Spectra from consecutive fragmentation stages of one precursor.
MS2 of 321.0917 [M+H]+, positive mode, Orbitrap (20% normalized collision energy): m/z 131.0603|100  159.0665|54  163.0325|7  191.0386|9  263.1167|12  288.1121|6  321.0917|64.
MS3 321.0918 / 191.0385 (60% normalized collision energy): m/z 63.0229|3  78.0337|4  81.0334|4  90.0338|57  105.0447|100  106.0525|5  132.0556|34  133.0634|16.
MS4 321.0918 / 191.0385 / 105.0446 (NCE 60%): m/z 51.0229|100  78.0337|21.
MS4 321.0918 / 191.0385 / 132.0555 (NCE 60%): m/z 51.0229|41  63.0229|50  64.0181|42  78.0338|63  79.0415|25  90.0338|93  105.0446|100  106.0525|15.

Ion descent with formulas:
C16H13N6S+, minus C8H6N2 gives C8H7N4S+, minus CHNS gives C7H6N3+
Question: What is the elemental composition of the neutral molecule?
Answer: C16H12N6S
Question: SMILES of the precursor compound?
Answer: c1ccc2[nH]c(CSc3n[nH]c4nc5ccccc5n34)nc2c1
